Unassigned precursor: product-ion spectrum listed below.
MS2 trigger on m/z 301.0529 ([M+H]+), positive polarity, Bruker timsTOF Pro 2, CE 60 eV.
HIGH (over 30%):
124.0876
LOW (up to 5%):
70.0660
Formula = C11H13ClN4O2S
Smiles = CCc1nnc(CS(=O)(=O)c2ncccc2Cl)n1C
